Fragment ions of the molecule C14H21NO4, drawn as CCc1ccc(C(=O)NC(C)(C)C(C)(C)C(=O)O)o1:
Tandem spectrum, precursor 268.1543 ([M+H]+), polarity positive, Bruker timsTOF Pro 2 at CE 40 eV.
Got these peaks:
mz=83.0860 int=0.041
mz=97.0656 int=0.073
mz=101.0972 int=0.027
mz=123.0449 int=1.000
mz=140.0716 int=0.225
Collision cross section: 161.0
